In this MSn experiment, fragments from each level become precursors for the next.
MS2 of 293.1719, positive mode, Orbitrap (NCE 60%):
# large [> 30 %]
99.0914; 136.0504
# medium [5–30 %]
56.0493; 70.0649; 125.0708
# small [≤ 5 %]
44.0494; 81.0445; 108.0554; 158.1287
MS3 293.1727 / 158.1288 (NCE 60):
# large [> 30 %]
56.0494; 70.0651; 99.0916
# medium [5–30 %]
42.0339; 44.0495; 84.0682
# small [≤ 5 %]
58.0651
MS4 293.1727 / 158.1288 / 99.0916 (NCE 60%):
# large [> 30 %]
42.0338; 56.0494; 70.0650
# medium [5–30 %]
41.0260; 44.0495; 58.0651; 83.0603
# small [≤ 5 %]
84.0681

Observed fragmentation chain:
C13H21N6O2+, minus C6H5N3O gives C7H16N3O+, minus C2H5NO gives C5H11N2+
Determine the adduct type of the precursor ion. [M+H]+
So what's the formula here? C13H20N6O2
Report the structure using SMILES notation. CNC(=O)CN1CCN(C(=O)Nc2ccnnc2C)CC1
